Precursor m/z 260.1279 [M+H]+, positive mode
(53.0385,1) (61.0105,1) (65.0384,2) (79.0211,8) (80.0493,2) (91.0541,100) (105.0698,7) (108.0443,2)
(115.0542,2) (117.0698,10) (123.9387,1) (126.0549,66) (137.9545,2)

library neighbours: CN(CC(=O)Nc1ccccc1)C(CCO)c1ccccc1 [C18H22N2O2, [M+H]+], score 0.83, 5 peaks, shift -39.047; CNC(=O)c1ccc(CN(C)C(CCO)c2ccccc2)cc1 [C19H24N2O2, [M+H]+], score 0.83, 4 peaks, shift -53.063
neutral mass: 259.1208
formula: C15H17NO3
fragments: 126.0549 C6H8NO2+, 117.0698 C9H9+, 91.0541 C7H7+
rdbe: 8
smiles: Cc1c(O)c(=O)ccn1C(CO)Cc1ccccc1
instrument: Orbitrap ID-X
collision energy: NCE 60%
